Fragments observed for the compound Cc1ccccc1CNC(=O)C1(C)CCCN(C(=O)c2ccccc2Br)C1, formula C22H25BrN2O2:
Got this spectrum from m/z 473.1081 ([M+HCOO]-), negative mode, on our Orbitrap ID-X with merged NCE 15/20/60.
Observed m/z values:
mz <- c(44.9977, 78.9182, 427.1024)
intensity <- c(100, 42, 14)
label <- c(NA, "Br-", "C22H24BrN2O2-")
